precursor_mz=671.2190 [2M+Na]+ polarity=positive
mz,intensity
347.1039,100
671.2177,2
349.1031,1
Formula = C15H20N2O4S
Fragments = 347.1039 C15H20N2NaO4S+
Instrument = Bruker timsTOF Pro 2
Collision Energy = 20 eV
Ccs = 252.4
